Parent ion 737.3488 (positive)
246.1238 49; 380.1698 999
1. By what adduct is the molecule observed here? [2M+Na]+
2. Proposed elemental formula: C18H23N5O3
3. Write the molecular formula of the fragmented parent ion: C36H46N10NaO6+
4. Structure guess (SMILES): CC(C)c1nc(C2CCCCCN2C(=O)c2ccc(C(N)=O)cn2)no1
5. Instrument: Bruker timsTOF Pro 2
6. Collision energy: 40 eV
7. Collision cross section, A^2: 271.1
